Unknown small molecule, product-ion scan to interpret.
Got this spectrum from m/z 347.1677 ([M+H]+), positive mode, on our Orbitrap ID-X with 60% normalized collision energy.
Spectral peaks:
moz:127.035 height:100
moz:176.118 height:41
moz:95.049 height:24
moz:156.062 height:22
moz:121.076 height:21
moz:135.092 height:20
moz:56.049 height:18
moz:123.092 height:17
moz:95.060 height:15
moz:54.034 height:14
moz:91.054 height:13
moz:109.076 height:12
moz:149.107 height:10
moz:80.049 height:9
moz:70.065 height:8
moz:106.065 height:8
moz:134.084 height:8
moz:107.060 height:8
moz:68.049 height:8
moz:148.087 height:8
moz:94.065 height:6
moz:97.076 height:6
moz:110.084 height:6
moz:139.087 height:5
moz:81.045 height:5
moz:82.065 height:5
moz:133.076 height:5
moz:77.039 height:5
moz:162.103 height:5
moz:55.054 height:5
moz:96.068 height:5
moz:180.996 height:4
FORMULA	C18H20F2N4O
SMILES	O=C(CN1CCn2nc(C3CC3)cc2C1)NCc1cc(F)cc(F)c1
